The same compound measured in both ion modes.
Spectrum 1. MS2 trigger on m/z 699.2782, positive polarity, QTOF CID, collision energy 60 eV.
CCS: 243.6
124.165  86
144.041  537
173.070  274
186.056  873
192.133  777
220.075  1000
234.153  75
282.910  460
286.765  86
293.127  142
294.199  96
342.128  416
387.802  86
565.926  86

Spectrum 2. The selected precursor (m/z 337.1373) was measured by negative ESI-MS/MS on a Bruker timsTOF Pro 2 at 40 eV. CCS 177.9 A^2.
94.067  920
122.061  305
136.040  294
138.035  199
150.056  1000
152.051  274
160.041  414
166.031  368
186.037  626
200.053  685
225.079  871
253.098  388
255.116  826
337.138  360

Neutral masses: 338.1445 from 699.2782 as [2M+Na]+; 338.1446 from 337.1373 as [M-H]-.
{"formula": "C17H20F2N2O3", "fragments": "from the [2M+Na]+ precursor, 220.075 C10H12FNNaO2+", "smiles": "COc1cc(CN(C)C(=O)c2[nH]c(C)cc2C)ccc1OC(F)F"}
